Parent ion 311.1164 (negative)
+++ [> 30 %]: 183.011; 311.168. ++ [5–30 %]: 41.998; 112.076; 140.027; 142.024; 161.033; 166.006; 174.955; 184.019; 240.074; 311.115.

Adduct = [M-H]-
Neutral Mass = 312.1241
Candidate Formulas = C15H21ClN2O3 (-1.3 ppm), C11H22FN2O5P (-4.4 ppm), C15H24Cl2F2 (+4.4 ppm), C12H22ClFN2O4 (-4.9 ppm); 19 CHNOPSFCl formulas within 5 ppm
Formula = C15H21ClN2O3
Fragments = 166.006 C8H5ClNO-, 140.027 C7H7ClN-, 112.076 C6H10NO-
Smiles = COCC1(O)CCN(C(=O)Nc2ccc(Cl)cc2C)CC1
Instrument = Orbitrap ID-X
Collision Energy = stepped or merged NCE 20/45/60
